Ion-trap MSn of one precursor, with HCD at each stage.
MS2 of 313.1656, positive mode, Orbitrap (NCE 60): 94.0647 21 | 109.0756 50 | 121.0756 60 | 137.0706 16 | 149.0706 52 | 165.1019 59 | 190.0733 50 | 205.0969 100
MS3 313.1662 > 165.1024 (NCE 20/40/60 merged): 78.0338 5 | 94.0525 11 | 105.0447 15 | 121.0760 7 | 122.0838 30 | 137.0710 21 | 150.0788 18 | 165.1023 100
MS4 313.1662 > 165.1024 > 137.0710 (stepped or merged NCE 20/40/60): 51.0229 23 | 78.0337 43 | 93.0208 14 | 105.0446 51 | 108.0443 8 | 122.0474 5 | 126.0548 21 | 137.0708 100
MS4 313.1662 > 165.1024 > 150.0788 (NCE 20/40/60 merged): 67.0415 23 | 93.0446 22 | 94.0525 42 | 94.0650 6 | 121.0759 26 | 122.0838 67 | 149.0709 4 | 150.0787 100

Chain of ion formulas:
C17H21N4O2+ -(C8H8N2O)-> C9H13N2O+ -(C2H4)-> C7H9N2O+
C17H21N4O2+ -(C8H8N2O)-> C9H13N2O+ -(CH3)-> C8H10N2O+
adduct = [M+H]+
formula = C17H20N4O2
smiles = COc1cnc2c(c1)CCCN2C(=O)C1CC1c1ccnn1C
